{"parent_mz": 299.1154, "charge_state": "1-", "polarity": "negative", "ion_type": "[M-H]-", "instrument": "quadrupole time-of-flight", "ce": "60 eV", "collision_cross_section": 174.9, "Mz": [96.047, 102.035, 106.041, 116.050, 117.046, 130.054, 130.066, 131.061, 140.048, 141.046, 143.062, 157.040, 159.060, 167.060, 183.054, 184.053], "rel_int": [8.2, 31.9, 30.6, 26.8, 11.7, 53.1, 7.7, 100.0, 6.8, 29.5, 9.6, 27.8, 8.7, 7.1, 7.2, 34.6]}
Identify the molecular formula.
C15H16N4O3
functional_groups:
carboxylic acid, amide, secondary amine, benzene ring, pyrrolidine, pyrazole
Output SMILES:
O=C(O)C1CCC(C(=O)Nc2cnn(-c3ccccc3)c2)N1
